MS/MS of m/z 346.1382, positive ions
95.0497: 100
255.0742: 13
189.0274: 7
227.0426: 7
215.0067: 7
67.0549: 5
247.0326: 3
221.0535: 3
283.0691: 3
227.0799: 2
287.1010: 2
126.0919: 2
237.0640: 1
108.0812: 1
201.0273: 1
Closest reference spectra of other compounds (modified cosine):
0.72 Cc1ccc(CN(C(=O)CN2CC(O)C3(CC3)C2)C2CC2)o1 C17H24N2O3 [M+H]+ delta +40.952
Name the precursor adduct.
[M+H]+
Formulas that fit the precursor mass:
C10H16FN9O4 (0.0 ppm), C17H22ClF2NO2 (+0.6 ppm), C15H18F3N3O3 (+2.6 ppm), C17H19N3O5 (-4.5 ppm), C9H19F3N7O2P (+5.6 ppm); 67 CHNOPSFCl formulas within 10 ppm
What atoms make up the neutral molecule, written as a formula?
C15H18F3N3O3
Q: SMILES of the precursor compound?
CNC(=O)C1CCCC1Nc1nc(C(F)(F)F)ccc1C(=O)OC
Instrument:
Bruker timsTOF Pro 2
Energy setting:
40 eV
CCS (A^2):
171.9
